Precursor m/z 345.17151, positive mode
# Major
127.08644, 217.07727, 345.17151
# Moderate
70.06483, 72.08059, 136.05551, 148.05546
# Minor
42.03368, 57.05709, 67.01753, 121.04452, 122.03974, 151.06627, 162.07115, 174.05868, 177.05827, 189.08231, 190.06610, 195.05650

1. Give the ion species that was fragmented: [M+H]+
2. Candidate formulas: C21H20N4O (+1.5 ppm), C18H21FN4O2 (-1.8 ppm), C12H29ClN4O3S (-1.9 ppm); 28 CHNOPSFCl formulas within 5 ppm
3. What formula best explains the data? C18H21FN4O2
4. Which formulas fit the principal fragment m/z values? 217.07727 C12H10FN2O+; 127.08644 C6H11N2O+; 70.06483 C4H8N+
5. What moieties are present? amide; lactam; benzene ring; piperazine; pyrazole; aryl fluoride
6. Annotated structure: n1(-c2ccc(F)cc2)nc(C)c(C(=O)N2CC(=O)N(C)C(C)C2)c1C
7. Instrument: Orbitrap ID-X
8. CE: stepped or merged NCE 20/30/60
